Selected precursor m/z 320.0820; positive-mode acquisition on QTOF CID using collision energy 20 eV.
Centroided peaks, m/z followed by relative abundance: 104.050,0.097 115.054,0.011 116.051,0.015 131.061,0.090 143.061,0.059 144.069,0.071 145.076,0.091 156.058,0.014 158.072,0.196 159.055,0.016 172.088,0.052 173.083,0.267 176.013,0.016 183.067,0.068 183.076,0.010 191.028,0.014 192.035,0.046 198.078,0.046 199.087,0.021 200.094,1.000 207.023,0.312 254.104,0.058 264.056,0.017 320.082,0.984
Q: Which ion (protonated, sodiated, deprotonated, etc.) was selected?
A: [M+H]+
Q: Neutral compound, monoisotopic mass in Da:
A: 319.0739
Q: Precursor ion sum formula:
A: C13H14N5O3S+
Q: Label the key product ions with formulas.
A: 207.023 C9H7N2O2S+; 145.076 C9H9N2+; 144.069 C9H8N2+; 143.061 C9H7N2+
Q: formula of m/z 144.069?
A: C9H8N2+
Q: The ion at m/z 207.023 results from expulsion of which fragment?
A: C4H7N3O
Q: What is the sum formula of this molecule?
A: C13H13N5O3S
Q: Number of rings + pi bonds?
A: 10
Q: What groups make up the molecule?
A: sulfonamide; benzene ring; pyrazole
Q: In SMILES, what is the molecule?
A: CCc1nc(NS(=O)(=O)c2cnn(-c3ccccc3)c2)no1
Q: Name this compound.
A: N-(5-ethyl-1,2,4-oxadiazol-3-yl)-1-phenyl-1H-pyrazole-4-sulfonamide
